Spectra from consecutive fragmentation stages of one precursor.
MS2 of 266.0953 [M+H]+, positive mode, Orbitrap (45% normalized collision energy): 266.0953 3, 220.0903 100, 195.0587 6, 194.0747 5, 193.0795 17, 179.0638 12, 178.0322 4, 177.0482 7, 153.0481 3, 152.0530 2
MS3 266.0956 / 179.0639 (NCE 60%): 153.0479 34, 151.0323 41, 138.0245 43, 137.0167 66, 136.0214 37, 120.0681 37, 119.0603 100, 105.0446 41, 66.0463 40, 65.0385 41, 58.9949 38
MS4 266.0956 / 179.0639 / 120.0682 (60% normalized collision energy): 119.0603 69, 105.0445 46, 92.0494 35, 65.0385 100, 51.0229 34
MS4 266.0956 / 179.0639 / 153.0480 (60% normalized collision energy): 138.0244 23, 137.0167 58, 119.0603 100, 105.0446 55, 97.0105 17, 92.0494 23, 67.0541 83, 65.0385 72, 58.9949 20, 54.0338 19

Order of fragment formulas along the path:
C12H16N3O2S+, minus C3H5NO2 gives C9H11N2S+, minus C2H2 gives C7H9N2S+
Formula: C12H15N3O2S
Smiles: Cc1nc(NC(C)C(=O)O)c2c(C)c(C)sc2n1
